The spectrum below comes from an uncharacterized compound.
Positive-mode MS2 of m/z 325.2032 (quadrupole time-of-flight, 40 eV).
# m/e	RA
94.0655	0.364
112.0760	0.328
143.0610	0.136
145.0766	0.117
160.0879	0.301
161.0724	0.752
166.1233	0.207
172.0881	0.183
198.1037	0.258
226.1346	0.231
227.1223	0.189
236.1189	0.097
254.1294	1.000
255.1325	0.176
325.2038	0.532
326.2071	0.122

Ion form [M+H]+; neutral M computed as 325.2032 - 1.0073 = 324.1959.
10 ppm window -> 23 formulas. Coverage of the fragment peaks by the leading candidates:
C17H29N2O2P -2.3 ppm, 56%
C19H24N4O +2.8 ppm, 89%
C12H21FN10 +7.6 ppm, 54%
The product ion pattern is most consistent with C19H24N4O (mass error +2.8 ppm, RDBE 10).
Diagnostic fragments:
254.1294 C15H16N3O+, loss of C4H9N
198.1037 C12H12N3+, loss of C7H13NO
160.0879 C9H10N3+, loss of C10H15NO
112.0760 C6H10NO+, loss of C13H15N3
94.0655 C6H8N+, loss of C13H17N3O
Fragment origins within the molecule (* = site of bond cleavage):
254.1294 *C(=O)C1CCCN(c2ncnc3cccc(C)c23)C1
160.0879 *N(*)c1ncnc2cccc(C)c12
Hence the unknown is Cc1cccc2ncnc(N3CCCC(C(=O)NCC4CC4)C3)c12, corresponding to C19H24N4O.
